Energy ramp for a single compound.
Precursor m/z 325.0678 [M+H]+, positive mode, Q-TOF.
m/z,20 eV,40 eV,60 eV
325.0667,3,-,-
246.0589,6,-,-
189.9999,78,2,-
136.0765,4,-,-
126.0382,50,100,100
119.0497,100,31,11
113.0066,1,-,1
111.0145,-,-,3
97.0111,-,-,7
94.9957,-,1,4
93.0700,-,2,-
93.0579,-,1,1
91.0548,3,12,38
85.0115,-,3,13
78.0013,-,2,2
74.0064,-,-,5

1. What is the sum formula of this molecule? C14H16N2O3S2
2. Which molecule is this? 2-methyl-N-{[5-(methylsulfamoyl)thiophen-2-yl]methyl}benzamide
3. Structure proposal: c1(S(=O)(=O)NC)ccc(CNC(=O)c2ccccc2C)s1
